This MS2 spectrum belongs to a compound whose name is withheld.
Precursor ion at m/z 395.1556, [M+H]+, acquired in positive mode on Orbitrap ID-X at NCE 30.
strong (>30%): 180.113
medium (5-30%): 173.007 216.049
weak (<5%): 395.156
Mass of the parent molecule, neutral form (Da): 394.1475. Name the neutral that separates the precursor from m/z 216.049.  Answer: C9H13N3O. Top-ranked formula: C18H23FN4O3S. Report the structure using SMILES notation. Cc1cc(S(=O)(=O)NCCOc2cc(N3CCCCC3)ncn2)ccc1F.
